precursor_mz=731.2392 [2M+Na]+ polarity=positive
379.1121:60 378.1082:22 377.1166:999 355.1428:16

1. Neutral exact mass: 354.1263
2. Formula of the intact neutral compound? C17H18N6OS
3. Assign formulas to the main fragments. 377.1166 C17H18N6NaOS+
4. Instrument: Bruker timsTOF Pro 2
5. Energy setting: 40 eV
6. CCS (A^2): 253.9
